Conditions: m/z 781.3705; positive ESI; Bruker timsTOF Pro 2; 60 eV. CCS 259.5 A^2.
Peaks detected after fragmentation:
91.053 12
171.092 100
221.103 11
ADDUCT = [2M+H]+
FORMULA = C21H22N6O2
FRAGMENTS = 221.103 C10H13N4O2+, 171.092 C11H11N2+, 91.053 C7H7+
DIAGNOSTIC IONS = 91.053 = benzyl/tropylium
SMILES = O=C1CN(c2ccnc(C(=O)NCc3ccc(Cn4ccnc4)cc3)c2)CCN1
